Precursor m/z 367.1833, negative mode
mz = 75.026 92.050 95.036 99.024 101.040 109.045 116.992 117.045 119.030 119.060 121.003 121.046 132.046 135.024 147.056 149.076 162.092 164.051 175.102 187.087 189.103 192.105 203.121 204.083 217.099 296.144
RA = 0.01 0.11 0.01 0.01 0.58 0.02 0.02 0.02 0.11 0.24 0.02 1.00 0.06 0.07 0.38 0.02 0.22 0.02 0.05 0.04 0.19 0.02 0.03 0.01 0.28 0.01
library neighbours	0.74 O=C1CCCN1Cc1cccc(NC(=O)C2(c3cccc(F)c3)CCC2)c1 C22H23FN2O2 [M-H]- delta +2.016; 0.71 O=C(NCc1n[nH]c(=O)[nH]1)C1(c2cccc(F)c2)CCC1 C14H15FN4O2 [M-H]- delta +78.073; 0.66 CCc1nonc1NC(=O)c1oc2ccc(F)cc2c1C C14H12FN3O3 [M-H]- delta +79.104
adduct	[M-H]-
candidate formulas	C16H33ClN2O3S (+1.5 ppm), C22H25FN2O2 (+1.5 ppm), C15H30FN2O5P (+8.0 ppm), C13H29ClN6O4 (-9.0 ppm), C27H25F (-9.4 ppm); 54 CHNOPSFCl formulas within 10 ppm
formula	C22H25FN2O2
smiles	C(NC(=O)C1(c2cccc(F)c2)CCC1)c1cccc(NC(=O)C(C)C)c1
name	1-(3-fluorophenyl)-N-{[3-(2-methylpropanamido)phenyl]methyl}cyclobutane-1-carboxamide
instrument	Bruker timsTOF Pro 2
collision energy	60 eV
ccs	191.6
